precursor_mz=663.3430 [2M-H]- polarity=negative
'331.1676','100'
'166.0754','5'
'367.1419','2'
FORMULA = C16H21FN6O
INSTRUMENT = Bruker timsTOF Pro 2
COLLISION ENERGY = 20 eV
CCS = 246.2
